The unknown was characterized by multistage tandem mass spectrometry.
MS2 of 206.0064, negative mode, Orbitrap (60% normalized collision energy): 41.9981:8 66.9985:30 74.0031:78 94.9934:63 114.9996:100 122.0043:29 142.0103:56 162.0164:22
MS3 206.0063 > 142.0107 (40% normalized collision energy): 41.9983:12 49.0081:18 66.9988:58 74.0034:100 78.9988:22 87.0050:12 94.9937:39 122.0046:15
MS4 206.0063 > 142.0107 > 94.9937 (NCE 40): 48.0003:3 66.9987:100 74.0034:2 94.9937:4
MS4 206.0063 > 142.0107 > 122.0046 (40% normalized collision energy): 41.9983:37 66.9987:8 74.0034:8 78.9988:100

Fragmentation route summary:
C7H3F3NO3- -(CHFO2)-> C6H2F2NO- -(CH2FN)-> C5FO-
C7H3F3NO3- -(CHFO2)-> C6H2F2NO- -(FH)-> C6HFNO-
Adduct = [M-H]-
Formula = C7H4F3NO3
Smiles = O=C(O)c1cc(C(F)(F)F)c[nH]c1=O
